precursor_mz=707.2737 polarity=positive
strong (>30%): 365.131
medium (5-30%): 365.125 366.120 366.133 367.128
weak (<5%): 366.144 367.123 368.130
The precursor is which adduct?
[2M+Na]+
Neutral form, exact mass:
342.1413
What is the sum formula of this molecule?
C16H23FN2O3S
Number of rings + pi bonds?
6
MS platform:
Bruker timsTOF Pro 2
Which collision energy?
60 eV
CCS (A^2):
254.5
